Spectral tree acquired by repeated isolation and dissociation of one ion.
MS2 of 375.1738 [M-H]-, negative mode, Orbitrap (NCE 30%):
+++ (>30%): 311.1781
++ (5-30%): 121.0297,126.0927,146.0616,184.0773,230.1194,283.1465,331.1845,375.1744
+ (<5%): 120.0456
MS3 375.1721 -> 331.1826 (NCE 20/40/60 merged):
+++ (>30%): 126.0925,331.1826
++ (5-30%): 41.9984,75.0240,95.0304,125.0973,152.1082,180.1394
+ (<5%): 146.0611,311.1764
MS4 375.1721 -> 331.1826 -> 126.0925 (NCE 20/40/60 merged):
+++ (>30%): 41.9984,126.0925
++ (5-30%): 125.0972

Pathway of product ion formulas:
C20H24FN2O4- -(CO2)-> C19H24FN2O2- -(C12H12FNO)-> C7H12NO-
FORMULA: C20H25FN2O4
SMILES: O=C(O)c1ccc(C(=O)N2CCC(NC(=O)C3CCCCC3)CC2)c(F)c1
